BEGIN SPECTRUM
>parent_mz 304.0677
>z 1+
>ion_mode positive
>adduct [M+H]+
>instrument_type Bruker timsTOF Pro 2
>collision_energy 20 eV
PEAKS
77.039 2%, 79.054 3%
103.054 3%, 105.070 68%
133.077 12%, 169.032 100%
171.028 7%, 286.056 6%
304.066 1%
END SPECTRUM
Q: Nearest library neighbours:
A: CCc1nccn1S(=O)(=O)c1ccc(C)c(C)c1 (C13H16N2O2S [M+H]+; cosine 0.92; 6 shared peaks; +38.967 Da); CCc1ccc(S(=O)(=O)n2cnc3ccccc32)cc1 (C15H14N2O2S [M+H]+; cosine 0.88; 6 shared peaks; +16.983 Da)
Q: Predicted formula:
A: C12H17NO4S2
Q: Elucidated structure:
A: CCc1ccc(S(=O)(=O)NC2CCS(=O)(=O)C2)cc1
